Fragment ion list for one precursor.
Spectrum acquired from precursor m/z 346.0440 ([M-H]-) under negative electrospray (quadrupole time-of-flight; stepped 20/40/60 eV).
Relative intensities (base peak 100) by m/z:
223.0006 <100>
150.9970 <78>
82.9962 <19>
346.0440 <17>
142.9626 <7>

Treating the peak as [M-H]- leaves a neutral of 346.0440 + 1.0073 = 347.0513 Da.
Entry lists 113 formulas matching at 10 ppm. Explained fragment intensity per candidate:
C14H13N5O2S2 +0.6 ppm, 100%
C8H19Cl2N7S2 -2.2 ppm, 100%
C9H14ClN9S2 +3.1 ppm, 100%
Equally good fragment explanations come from C14H13N5O2S2 and C8H19Cl2N7S2. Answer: C14H13N5O2S2, with +0.6 ppm error and RDBE 11.
Identify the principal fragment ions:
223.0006 C9H7N2OS2-, loss of C5H5N3O
150.9970 C6H3N2OS-, loss of C8H9N3OS
82.9962 C4H3S-, loss of C10H9N5O2S
Top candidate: N-(4-{[(1-methyl-1H-pyrazol-3-yl)carbamoyl]methyl}-1,3-thiazol-2-yl)thiophene-2-carboxamide, C14H13N5O2S2, SMILES Cn1ccc(NC(=O)Cc2csc(NC(=O)c3cccs3)n2)n1
